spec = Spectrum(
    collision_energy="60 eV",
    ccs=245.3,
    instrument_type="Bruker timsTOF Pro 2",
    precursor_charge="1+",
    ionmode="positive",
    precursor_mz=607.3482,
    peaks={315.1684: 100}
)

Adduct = [2M+Na]+
Neutral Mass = 292.1787
Formula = C16H24N2O3
